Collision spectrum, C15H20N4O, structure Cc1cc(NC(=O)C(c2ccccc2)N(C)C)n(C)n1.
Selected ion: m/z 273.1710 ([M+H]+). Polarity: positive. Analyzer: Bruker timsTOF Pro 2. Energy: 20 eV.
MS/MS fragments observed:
[mz:134.0968 int:100 = C9H12N+ | mz:200.1186 int:16 = C12H14N3+ | mz:228.1134 int:17 = C13H14N3O+ | mz:273.1714 int:6 = C15H21N4O+]
CCS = 162.2
